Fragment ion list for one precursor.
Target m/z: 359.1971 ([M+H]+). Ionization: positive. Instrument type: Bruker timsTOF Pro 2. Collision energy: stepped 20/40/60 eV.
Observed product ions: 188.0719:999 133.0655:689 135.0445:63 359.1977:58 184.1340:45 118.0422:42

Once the [M+H]+ adduct is accounted for, M = 359.1971 - 1.0073 = 358.1898 Da.
Against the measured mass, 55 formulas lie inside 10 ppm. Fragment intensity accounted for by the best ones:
C12H28ClFN6O3 +0.8 ppm, 57%
C11H28FN6O4P +1.3 ppm, 59%
C20H26N2O4 +1.6 ppm, 100%
C10H24F2N8O4 +2.7 ppm, 59%
C11H25F3N8S +6.5 ppm, 60%
Assigned: C20H26N2O4; ppm error +1.6; rings + double bonds 9.
How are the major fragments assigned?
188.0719 C11H10NO2+, loss of C9H17NO2
184.1340 C10H18NO2+, loss of C10H9NO2
Annotation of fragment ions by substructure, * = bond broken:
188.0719 *Cc1ncc(-c2ccc(OC)cc2)o1
184.1340 *CN1CCOCC2(CCOCC2)C1
Formula C20H26N2O4 - structure COc1ccc(-c2cnc(CN3CCOCC4(CCOCC4)C3)o2)cc1.
